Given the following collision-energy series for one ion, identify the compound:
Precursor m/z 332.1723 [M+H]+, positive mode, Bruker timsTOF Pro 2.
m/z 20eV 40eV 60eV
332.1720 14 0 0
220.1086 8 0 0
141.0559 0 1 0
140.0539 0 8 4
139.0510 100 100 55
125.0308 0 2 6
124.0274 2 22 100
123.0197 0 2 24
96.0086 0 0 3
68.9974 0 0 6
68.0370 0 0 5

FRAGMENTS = 139.0510 C6H7N2O2+, 123.0197 C5H3N2O2+
FORMULA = C16H21N5O3
SMILES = COc1c(C(=O)N2CC3CCCC3(c3nc(C)no3)C2)cnn1C
